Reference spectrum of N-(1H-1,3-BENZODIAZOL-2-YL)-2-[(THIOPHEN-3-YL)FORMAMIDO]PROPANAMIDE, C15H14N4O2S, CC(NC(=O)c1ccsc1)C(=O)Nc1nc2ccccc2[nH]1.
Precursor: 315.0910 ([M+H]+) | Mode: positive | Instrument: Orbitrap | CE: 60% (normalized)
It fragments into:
92.0492=3
110.9897=82 = C5H3OS+
134.0712=100 = C7H8N3+
160.0871=5 = C9H10N3+
